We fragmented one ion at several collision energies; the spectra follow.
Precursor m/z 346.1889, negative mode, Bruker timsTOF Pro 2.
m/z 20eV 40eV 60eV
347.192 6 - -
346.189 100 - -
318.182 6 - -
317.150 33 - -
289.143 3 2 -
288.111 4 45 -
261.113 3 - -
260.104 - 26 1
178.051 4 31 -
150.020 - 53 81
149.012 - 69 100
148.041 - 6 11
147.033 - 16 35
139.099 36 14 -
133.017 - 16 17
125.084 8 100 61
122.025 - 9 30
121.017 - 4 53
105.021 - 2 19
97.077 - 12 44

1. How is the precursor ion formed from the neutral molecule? [M-H]-
2. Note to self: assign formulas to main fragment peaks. 317.150 C15H19N5O3-, 288.111 C13H14N5O3-, 178.051 C9H8NO3-, 148.041 C8H6NO2-, 139.099 C6H11N4-, 125.084 C5H9N4-
3. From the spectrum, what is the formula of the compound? C17H25N5O3
4. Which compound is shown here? 2-(5-tert-butyl-1H-1,2,3,4-tetrazol-1-yl)-N-(3,4-diethoxyphenyl)acetamide
5. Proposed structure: c1(C(C)(C)C)nnnn1CC(=O)Nc1ccc(OCC)c(OCC)c1
